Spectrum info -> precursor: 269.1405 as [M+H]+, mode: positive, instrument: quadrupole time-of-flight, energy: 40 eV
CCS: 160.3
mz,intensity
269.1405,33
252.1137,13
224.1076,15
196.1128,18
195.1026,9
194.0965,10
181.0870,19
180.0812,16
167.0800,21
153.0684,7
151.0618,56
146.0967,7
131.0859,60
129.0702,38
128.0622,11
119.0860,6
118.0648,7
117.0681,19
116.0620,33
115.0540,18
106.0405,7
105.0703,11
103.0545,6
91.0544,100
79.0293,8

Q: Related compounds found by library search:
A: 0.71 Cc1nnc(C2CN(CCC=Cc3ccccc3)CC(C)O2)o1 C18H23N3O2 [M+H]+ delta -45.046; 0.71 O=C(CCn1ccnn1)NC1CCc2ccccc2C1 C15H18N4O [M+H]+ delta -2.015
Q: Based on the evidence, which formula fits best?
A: C15H16N4O
Q: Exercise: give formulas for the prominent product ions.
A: 151.0618 C6H7N4O+, 131.0859 C10H11+, 91.0544 C7H7+
Q: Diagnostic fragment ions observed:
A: 91.0544 = benzyl/tropylium
Q: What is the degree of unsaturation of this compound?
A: 10
Q: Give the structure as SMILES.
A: C(N)(=O)c1ccc(N2CCc3ccccc3CC2)nn1
Q: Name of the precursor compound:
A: 6-(2,3,4,5-tetrahydro-1H-3-benzazepin-3-yl)pyridazine-3-carboxamide
